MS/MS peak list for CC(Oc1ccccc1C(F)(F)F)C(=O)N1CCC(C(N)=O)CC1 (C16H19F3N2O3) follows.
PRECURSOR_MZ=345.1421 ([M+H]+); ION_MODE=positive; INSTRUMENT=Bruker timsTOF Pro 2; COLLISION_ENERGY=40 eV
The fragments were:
82.065 -- 100 = C5H8N+, 84.081 -- 48 = C5H10N+, 110.097 -- 13 = C7H12N+, 112.076 -- 83 = C6H10NO+, 127.087 -- 55 = C6H11N2O+, 138.092 -- 88, 143.031 -- 55 = C7H5F2O+, 149.040 -- 30 = C9H6FO+, 151.056 -- 10 = C9H8FO+, 155.118 -- 75 = C8H15N2O+, 166.086 -- 23 = C9H12NO2+, 169.046 -- 16 = C9H7F2O+, 189.052 -- 43 = C9H8F3O+, 251.119 -- 12, 277.135 -- 15 = C15H18FN2O2+, 297.141 -- 64 = C15H19F2N2O2+
